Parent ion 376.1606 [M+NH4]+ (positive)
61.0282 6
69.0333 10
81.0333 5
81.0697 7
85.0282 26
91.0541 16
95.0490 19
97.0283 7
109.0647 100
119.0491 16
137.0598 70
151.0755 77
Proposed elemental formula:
C16H22O9
What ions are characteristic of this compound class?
91.0541 = benzyl/tropylium
Class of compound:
Organooxygen compounds / Carbohydrates and carbohydrate conjugates
Output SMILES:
COc1c(CCC(=O)O)cccc1OC1OC(CO)C(O)C(O)C1O
MS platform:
Orbitrap ID-X
Collision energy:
NCE 60
